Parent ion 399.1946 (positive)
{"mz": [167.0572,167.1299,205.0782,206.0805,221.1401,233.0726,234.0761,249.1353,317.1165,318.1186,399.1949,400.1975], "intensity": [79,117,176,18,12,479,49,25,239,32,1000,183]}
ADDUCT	[M+H]+
CANDIDATE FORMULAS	C20H23FN6O2 (+1.7 ppm), C19H36ClFOS2 (-1.7 ppm), C15H30N2O10 (-6.8 ppm); 92 CHNOPSFCl formulas within 10 ppm
FORMULA	C20H23FN6O2
FRAGMENTS	317.1165 C14H14FN6O2+; 233.0726 C12H10FN2O2+; 205.0782 C11H10FN2O+
SMILES	Cc1ccc(-c2noc(CCC(=O)Nc3ncn(C4CCCCC4)n3)n2)cc1F
INSTRUMENT	Bruker timsTOF Pro 2
COLLISION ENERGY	20 eV
CCS	195.8
